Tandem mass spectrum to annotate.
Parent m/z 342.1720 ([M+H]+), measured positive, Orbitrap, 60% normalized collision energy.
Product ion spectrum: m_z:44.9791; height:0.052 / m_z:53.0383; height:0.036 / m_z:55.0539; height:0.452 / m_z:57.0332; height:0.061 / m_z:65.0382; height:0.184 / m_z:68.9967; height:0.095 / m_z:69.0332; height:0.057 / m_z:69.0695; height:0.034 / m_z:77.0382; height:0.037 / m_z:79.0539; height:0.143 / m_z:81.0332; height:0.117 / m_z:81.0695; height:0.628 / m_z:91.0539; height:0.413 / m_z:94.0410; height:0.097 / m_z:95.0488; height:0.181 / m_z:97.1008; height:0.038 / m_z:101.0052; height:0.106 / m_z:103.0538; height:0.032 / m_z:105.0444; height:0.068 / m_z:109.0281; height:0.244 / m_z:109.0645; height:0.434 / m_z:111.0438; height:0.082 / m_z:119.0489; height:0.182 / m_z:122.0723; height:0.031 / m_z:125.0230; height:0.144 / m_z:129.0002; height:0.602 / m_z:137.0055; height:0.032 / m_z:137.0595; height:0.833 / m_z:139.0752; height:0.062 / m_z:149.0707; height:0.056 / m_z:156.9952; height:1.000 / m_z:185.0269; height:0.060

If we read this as [M+H]+, the neutral should be 342.1720 - 1.0073 = 341.1647 Da.
My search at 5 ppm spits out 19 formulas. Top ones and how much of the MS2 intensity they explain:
C17H24FNO5 +2.6 ppm, 70%
C13H23N7O2S +3.9 ppm, 82%
C17H27NO4S -4.0 ppm, 98%
C15H21F2N5O2 -4.7 ppm, 71%
m/z 185.0269 fits C17H27NO4S (as C8H9O3S+) and rules out C13H23N7O2S.
Most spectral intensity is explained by C17H27NO4S; it sits at -4.0 ppm with RDBE 5.
Key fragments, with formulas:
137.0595 C8H9O2+, loss of C9H19NO2S
129.0002 C5H5O2S+, loss of C12H23NO2
109.0645 C7H9O+, loss of C10H19NO3S
91.0539 C7H7+, loss of C10H21NO4S
81.0695 C6H9+, loss of C11H19NO4S
65.0382 C5H5+, loss of C12H23NO4S
55.0539 C4H7+, loss of C13H21NO4S
Putative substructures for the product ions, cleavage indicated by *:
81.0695 *CCCCCC*
So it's CCOc1ccc(OCC)c(S(=O)(=O)NC2CCCCCC2)c1, which fits C17H27NO4S.
